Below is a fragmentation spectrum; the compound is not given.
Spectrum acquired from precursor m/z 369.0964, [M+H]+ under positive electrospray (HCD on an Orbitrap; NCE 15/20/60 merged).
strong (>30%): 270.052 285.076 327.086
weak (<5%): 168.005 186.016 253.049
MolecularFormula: C20H16O7. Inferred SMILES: COc1c(OC(C)=O)cc(OC(C)=O)c2c(=O)cc(-c3ccccc3)oc12. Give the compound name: 5,7-Diacetoxy-8-methoxyflavone.
